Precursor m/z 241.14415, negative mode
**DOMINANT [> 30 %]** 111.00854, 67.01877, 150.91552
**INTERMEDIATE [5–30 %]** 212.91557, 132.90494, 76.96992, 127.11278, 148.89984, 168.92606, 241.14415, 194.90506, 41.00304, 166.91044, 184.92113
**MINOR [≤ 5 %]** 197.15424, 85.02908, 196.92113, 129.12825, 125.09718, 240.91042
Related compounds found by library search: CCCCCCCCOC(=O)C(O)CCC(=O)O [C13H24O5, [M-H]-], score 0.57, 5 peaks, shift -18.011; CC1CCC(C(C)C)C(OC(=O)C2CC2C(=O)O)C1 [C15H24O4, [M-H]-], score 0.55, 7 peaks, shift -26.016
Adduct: [M-H]-
neutral_monoisotopic_mass: 242.1518
Top-ranked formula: C13H22O4
Molecular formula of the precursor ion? C13H21O4-
For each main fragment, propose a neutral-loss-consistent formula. 127.11278 C8H15O-; 111.00854 C5H3O3-; 67.01877 C4H3O-
m/z 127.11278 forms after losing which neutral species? C5H6O3
Based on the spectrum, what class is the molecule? Fatty acid esters
Structure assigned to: 4-Octyl Itaconate
Structural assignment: C=C(CC(=O)OCCCCCCCC)C(=O)O
Which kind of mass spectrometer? Orbitrap ID-X, MSn scans merged into one pseudo-MS2
Which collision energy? merged NCE 15/20/40/60
